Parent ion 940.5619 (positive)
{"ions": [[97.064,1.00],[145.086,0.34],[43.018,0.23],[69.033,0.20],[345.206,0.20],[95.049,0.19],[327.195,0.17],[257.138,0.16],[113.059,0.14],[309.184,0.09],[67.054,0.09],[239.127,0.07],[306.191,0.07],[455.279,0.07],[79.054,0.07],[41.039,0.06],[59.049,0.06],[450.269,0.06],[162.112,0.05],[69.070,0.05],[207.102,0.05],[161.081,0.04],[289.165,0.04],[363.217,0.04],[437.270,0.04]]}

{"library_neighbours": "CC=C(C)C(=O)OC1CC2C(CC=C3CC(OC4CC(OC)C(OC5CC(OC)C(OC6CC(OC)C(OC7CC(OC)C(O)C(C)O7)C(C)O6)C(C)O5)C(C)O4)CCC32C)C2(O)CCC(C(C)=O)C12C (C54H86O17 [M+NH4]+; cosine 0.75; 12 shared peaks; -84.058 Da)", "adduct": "[M+NH4]+", "formula": "C49H78O16", "np_class": "Terpenoids / Steroids", "smiles": "COC1CC(OC2C(C)OC(OC3C(C)OC(OC4CCC5(C)C(=CCC6(O)C5CC(OC(=O)C=C(C)C(C)C)C5(C)C(O)(C(C)=O)CCC65O)C4)CC3OC)CC2OC)OC(C)C1O", "name": "Qingyangshengenin B", "instrument": "Orbitrap ID-X, MSn scans merged into one pseudo-MS2", "collision_energy": "stepped or merged NCE 15/20/40/60"}
